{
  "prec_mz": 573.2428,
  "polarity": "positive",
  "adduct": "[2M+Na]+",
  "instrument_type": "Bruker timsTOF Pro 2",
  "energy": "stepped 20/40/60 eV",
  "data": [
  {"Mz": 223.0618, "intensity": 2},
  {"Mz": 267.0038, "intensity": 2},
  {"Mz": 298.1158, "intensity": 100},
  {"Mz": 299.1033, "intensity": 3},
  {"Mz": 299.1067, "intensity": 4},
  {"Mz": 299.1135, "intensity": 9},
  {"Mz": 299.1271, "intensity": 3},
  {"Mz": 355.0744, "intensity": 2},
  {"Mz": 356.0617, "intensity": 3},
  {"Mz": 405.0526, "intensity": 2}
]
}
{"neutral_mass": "275.1270", "formula": "C14H17N3O3"}
